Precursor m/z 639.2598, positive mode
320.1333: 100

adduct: [2M+H]+
formula: C12H16F3N5O2
instrument: Bruker timsTOF Pro 2
collision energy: 20 eV
ccs: 225.2
